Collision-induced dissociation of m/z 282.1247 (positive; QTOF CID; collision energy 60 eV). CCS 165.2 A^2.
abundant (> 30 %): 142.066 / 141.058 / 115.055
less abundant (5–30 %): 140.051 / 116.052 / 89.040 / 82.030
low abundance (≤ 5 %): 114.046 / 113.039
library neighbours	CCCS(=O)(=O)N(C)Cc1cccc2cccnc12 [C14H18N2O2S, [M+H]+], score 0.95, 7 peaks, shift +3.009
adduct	[M+H]+
neutral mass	281.1164
formula	C16H15N3O2
fragments	142.066 C10H8N+; 141.058 C10H7N+; 140.051 C10H6N+; 82.030 C4H4NO+
smiles	Cc1noc(C)c1C(=O)NCc1cccc2cccnc12
